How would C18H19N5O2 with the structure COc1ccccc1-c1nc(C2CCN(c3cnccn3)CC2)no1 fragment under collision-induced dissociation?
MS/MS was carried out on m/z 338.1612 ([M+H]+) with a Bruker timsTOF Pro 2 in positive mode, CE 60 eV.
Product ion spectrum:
+++ >30% at m/z 77.0391 / 92.0263 / 135.0451.
++ 5-30% at m/z 79.0546 / 81.0454 / 82.0656 / 108.0569 / 120.0214.
Ion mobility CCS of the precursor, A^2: 175.4
